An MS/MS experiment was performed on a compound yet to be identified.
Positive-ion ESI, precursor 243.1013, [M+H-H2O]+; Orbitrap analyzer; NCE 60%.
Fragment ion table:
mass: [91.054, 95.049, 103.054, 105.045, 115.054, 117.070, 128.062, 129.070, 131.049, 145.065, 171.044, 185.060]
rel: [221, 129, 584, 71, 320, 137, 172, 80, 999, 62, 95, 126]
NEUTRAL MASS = 260.1049
FRAGMENTS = 131.049 C9H7O+; 115.054 C9H7+; 103.054 C8H7+
FORMULA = C15H16O4
RDBE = 8
CLASS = Coumarins and derivatives
NAME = Auraptenol
SMILES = O=c1ccc2ccc(OC)c(CC(O)C(=C)C)c2o1
REPORTED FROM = Murraya paniculata, Cnidium monnieri, Murraya exotica
